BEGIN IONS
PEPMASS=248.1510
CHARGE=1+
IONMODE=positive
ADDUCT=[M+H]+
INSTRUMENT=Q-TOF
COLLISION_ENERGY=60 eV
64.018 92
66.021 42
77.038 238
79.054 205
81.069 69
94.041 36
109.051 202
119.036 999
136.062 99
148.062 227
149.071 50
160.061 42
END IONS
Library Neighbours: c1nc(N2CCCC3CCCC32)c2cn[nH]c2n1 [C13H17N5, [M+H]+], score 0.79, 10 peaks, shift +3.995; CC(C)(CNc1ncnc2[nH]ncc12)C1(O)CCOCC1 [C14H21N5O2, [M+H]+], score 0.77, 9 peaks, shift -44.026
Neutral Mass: 247.1433
Formula: C12H17N5O
Fragments: 148.062 C6H6N5+, 136.062 C5H6N5+, 119.036 C5H3N4+, 79.054 C6H7+, 77.038 C6H5+
Rdbe: 7
Groups: methoxy; pyrazole; pyrimidine
Smiles: COC1CC(CCNc2ncnc3[nH]ncc23)C1
